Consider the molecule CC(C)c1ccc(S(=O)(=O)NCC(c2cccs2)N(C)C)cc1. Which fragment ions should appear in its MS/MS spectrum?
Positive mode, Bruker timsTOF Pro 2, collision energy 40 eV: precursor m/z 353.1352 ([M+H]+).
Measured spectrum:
Ion m/z: 183.048; 147.092; 127.026; 125.030; 124.022; 119.086; 117.070; 103.055; 97.011; 91.054; 80.049; 79.054
rel_int: 14; 21; 6; 96; 27; 100; 9; 3; 22; 48; 14; 3
ann: C9H11O2S+; -; -; C6H7NS+; C6H6NS+; C9H11+; C9H9+; C8H7+; C5H5S+; C7H7+; -; C6H7+
Collision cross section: 185.6
